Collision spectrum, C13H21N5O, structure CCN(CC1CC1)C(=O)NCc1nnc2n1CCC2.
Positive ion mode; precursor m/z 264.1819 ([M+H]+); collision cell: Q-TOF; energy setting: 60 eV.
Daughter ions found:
122.0720 / 100 [C6H8N3+]
93.0583 / 15 [C6H7N+]
110.0721 / 13 [C5H8N3+]
165.0778 / 8 [C7H9N4O+]
94.0663 / 3 [C6H8N+]
82.0412 / 3 [C3H4N3+]
68.0506 / 3 [C4H6N+]
77.0394 / 2
